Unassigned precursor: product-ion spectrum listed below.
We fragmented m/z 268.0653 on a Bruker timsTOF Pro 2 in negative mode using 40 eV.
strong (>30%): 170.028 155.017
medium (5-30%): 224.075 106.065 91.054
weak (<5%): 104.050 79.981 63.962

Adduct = [M-H]-
Precursor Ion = C12H14NO4S-
Formula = C12H15NO4S
Groups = carboxylic acid; sulfonamide; benzene ring; pyrrolidine
Smiles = Cc1ccc(S(=O)(=O)N2CCC(C(=O)O)C2)cc1
